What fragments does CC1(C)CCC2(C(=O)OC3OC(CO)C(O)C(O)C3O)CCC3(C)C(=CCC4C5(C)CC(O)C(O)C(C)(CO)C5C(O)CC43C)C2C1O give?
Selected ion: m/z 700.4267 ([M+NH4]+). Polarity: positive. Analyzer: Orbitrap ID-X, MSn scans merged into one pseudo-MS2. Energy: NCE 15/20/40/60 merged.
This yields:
107.0854:355[C8H11+] 119.0854:585[C9H11+] 131.0853:346[C10H11+] 133.1010:373[C10H13+] 145.1011:430[C11H13+] 159.1168:331[C12H15+] 185.1326:384[C14H17+] 249.1485:444[C15H21O3+] 449.3053:601[C30H41O3+] 467.3159:912[C30H43O4+] 485.3264:670[C30H45O5+] 503.3374:999[C30H47O6+]
